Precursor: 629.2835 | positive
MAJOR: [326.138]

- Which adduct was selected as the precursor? [2M+Na]+
- Molecular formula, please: C17H21NO4
- MS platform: Bruker timsTOF Pro 2
- Collision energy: 20/40/60 eV combined
- CCS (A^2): 237.8
